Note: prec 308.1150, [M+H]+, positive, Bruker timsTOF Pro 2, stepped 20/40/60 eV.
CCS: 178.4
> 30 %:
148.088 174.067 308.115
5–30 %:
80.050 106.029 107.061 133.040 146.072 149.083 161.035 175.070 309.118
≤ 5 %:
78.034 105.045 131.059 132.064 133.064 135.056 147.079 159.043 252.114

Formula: C16H13N5O2
Smiles: Cn1cnc2ccc(NC(=O)c3cc(-c4ccco4)[nH]n3)cc21
